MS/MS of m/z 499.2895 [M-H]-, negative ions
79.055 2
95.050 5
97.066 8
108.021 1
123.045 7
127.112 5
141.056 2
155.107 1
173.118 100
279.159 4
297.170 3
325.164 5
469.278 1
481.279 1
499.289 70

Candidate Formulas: C25H47F3O2S2 (-0.4 ppm), C19H41FN6O8 (-0.4 ppm), C26H44O9 (-3.5 ppm), C22H40F4N4O4 (-3.6 ppm); 70 CHNOPSFCl formulas within 5 ppm
Formula: C26H44O9
Fragments: 325.164 C17H25O6-, 173.118 C9H17O3-, 123.045 C7H7O2-, 97.066 C6H9O-, 95.050 C6H7O-
Class: Fatty Acyls / Fatty acids and conjugates
Np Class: Polyketides; Linear polyketides
Smiles: CC(=CC(=O)OCCCCCCCCC(=O)O)CC1OCC(CC2OC2C(C)C(C)O)C(O)C1O
Name: Mupirocin
Reported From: Pseudomonas fluorescens
Instrument: Orbitrap ID-X
Collision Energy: stepped or merged NCE 20/30/60
